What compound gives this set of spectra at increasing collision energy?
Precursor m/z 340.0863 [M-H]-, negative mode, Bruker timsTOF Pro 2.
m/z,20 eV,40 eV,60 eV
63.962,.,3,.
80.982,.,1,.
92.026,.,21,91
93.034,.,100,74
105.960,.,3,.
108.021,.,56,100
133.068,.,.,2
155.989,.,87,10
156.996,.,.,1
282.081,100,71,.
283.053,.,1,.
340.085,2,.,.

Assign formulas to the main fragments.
282.081 C13H16NO4S-, 155.989 C6H4O3S-, 93.034 C6H5O-, 92.026 C6H4O-
Which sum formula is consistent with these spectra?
C15H19NO6S
SMILES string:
CC1(C)OCC2CC21NS(=O)(=O)c1ccc(OCC(=O)O)cc1
